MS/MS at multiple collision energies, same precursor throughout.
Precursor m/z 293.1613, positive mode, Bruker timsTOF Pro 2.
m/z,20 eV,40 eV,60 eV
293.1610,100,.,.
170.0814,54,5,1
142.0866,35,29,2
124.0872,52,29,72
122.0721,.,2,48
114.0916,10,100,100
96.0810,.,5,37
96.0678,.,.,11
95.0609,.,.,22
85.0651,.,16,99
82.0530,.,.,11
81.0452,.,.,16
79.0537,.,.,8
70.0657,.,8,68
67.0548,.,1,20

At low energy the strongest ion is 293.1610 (C14H21N4O3+), but at high energy 114.0916 (C6H12NO+) outgrows it.
Question: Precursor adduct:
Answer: [M+H]+
Question: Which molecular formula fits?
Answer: C14H20N4O3
Question: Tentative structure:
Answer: O=C(CN1CCCCC(O)C1=O)N1CCn2ccnc2C1
